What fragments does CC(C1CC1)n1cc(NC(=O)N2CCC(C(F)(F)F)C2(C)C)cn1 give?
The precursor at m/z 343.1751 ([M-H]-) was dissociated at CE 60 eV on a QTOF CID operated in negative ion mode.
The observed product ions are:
strong (>30%): 108.020 81.033 213.078 106.067
medium (5-30%): 107.013 126.071 172.083 199.060 131.057 90.036 80.049 214.090 230.089 110.041
weak (<5%): 79.058
CCS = 186.8
